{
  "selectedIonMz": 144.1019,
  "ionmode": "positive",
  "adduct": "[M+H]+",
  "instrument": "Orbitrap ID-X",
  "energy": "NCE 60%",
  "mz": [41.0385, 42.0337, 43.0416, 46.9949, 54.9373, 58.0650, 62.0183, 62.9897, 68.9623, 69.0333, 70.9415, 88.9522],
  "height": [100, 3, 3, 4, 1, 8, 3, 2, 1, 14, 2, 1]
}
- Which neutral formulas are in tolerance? C7H13NO2 (0.0 ppm)
- Empirical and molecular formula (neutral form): C7H13NO2
- Main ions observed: 69.0333 C4H5O+; 58.0650 C3H8N+; 41.0385 C3H5+
